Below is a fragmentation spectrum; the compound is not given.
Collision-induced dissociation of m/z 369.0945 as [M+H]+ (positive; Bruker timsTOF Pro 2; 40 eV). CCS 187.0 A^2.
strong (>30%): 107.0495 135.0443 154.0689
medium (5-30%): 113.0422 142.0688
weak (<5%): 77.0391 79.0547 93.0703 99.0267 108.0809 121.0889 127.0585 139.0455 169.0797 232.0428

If [M+H]+ is correct, the neutral compound is 369.0945 - 1.0073 = 368.0872 Da.
153 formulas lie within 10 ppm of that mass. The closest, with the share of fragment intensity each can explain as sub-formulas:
C15H18FN4O2PS 0.0 ppm, 99%
C14H14F2N6O2S +1.4 ppm, 99%
C11H15F3N6O3S -1.7 ppm, 99%
C16H20N2O4S2 +2.1 ppm, 99%
Fragment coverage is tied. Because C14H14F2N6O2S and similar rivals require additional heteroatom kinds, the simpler C16H20N2O4S2 is chosen (+2.1 ppm; RDBE 8).
Going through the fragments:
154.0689 C8H12NS+, loss of C8H9NO4S
142.0688 C7H12NS+, loss of C9H9NO4S
135.0443 C8H7O2+, loss of C8H14N2O2S2
113.0422 C6H9S+, loss of C10H12N2O4S
107.0495 C7H7O+, loss of C9H14N2O3S2
So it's CC(C)(C)c1csc(CNS(=O)(=O)Cc2ccc(C(=O)O)cc2)n1, which fits C16H20N2O4S2.
